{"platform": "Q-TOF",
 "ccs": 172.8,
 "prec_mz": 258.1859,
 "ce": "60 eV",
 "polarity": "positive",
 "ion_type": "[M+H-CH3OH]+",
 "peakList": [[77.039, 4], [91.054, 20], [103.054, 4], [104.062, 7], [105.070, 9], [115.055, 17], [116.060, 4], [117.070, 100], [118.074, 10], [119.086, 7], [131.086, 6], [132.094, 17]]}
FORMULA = C18H27NO2
SMILES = COC1(CC(=O)NCc2ccc(C(C)(C)C)cc2)CCC1
